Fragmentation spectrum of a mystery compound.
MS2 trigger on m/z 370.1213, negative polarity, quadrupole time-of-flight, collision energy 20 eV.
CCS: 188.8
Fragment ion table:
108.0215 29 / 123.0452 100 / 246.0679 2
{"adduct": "[M-H]-", "precursor_ion": "C19H17FN3O4-", "formula": "C19H18FN3O4", "groups": "amide; methoxy; benzene ring; pyrimidine; aryl fluoride", "name": "2-(7-fluoro-4-oxo-3,4-dihydroquinazolin-3-yl)-N-[2-(2-methoxyphenoxy)ethyl]acetamide", "smiles": "COc1ccccc1OCCNC(=O)Cn1cnc2cc(F)ccc2c1=O"}
